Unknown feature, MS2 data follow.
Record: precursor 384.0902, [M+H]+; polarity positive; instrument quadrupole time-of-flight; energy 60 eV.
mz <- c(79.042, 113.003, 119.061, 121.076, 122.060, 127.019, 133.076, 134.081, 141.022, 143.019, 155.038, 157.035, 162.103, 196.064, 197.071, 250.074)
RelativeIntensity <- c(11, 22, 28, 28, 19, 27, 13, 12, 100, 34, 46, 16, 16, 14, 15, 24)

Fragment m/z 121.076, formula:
C7H9N2+
Write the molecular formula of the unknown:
C15H18ClN5O3S
How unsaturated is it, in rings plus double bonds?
9
Substructures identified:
aniline nitrogen; sulfonamide; pyridine; piperazine; pyrazole; aryl chloride
Report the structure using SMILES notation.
O=S(=O)(c1cnn2c1OCCC2)N1CCN(c2ccncc2Cl)CC1
